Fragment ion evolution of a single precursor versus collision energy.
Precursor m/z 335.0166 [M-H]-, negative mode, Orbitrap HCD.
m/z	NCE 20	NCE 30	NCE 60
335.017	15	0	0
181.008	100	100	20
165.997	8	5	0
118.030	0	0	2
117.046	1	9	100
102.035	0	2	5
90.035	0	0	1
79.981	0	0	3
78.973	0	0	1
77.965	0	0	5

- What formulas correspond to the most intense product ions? 181.008 C7H5N2O2S-
- Which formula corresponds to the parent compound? C14H12N2O4S2
- Please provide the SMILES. N#Cc1cccc(S(=O)(=O)NC(CC(=O)O)c2ccsc2)c1
